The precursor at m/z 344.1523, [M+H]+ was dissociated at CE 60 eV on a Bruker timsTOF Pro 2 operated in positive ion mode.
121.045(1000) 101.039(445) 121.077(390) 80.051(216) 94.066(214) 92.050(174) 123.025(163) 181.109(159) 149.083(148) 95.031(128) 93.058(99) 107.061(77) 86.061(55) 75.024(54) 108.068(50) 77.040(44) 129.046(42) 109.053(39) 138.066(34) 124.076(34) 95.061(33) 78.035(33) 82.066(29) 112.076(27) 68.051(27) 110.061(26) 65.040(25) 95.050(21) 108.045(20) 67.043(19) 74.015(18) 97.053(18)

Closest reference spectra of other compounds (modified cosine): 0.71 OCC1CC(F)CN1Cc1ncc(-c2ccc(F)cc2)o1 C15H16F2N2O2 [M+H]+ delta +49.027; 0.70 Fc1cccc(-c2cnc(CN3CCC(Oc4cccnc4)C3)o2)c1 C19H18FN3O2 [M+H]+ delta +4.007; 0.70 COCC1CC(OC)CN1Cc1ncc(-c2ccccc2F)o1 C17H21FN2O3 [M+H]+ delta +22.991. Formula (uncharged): C17H18FN5O2. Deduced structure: COC1CN(Cc2ncc(-c3cccc(F)c3)o2)CC1c1c[nH]nn1.
